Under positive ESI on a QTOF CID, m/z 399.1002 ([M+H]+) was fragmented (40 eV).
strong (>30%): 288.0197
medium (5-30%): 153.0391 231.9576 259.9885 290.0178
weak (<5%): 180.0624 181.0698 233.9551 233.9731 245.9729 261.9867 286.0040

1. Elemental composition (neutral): C17H21BrF2N4
2. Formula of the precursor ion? C17H22BrF2N4+
3. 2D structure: Cn1ccc(CNCc2c(Br)cc(F)c(F)c2N2CCCCC2)n1
